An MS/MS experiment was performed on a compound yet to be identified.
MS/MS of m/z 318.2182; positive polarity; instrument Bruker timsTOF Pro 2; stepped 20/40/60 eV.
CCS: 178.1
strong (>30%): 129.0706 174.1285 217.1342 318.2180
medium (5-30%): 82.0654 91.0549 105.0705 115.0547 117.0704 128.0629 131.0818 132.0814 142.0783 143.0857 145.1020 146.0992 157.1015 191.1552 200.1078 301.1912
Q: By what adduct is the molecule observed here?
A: [M+H]+
Q: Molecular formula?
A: C18H27N3O2
Q: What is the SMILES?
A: NCC1(c2ccccc2)CCN(C(=O)NC2CCCOC2)CC1
Q: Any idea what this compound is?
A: 4-(aminomethyl)-N-[(3S)-oxan-3-yl]-4-phenylpiperidine-1-carboxamide
